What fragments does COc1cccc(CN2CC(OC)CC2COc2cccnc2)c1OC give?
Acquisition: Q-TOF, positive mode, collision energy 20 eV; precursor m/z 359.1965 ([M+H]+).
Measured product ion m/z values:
+++ (30-100%):
151.0759; 246.1129; 359.1963
++ (5-30%):
136.0528
+ (0-5%):
207.1134; 264.1598
